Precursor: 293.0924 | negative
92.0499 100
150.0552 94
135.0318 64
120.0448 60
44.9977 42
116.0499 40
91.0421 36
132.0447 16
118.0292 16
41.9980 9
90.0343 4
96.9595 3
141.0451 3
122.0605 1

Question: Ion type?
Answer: [M-H]-
Question: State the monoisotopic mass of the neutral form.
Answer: 294.1004
Question: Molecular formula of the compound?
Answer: C17H14N2O3
Question: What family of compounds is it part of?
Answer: Benzenoids / Benzene and substituted derivatives
Question: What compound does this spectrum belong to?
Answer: Cephalandole B
Question: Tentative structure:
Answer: COC(=O)c1ccccc1NC(=O)c1c[nH]c2ccccc12
Question: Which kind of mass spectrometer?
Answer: Orbitrap ID-X
Question: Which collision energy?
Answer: NCE 60%
